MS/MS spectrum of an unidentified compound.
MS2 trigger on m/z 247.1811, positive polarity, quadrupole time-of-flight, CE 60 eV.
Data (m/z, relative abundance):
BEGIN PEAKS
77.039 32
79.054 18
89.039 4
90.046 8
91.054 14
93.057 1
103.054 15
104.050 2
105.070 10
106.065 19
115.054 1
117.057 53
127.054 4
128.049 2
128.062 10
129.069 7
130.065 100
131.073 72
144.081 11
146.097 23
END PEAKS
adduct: [M+H]+
formula: C15H22N2O
smiles: CCC(C)NC(=O)C1CC(C)Nc2ccccc21
